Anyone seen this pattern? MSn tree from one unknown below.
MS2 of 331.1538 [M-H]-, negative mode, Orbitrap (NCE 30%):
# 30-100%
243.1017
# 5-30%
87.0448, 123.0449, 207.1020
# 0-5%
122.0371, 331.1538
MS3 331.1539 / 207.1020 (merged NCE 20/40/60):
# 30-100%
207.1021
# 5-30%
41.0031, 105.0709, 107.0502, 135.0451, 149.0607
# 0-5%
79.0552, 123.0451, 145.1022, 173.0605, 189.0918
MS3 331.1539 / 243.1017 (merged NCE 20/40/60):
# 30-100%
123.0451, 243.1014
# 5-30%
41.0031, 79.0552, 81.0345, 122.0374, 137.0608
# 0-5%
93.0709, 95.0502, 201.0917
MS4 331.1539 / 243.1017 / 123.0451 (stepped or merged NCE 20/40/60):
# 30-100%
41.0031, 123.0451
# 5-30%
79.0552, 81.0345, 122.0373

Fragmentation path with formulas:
C19H23O5-, minus C7H8O2 gives C12H15O3-
C19H23O5-, minus C4H8O2 gives C15H15O3-, minus C8H8O gives C7H7O2-
FORMULA: C19H24O5
CLASS: Diphenylethers
SMILES: Cc1cc(O)cc(Oc2cc(C)c(CC(O)C(C)(C)O)c(O)c2)c1
